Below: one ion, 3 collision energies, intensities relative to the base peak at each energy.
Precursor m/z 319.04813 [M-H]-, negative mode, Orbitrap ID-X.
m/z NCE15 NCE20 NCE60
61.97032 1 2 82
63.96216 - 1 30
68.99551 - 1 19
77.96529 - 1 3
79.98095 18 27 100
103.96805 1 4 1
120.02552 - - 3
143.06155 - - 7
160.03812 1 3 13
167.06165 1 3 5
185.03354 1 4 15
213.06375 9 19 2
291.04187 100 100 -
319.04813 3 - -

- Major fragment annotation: 79.98095 H2NO2S-; 68.99551 CF3-; 63.96216 O2S-; 61.97032 NOS-
- Formula: C11H11F3N4O2S
- Predicted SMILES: NS(=O)(=O)CCc1cn(-c2ccccc2C(F)(F)F)nn1
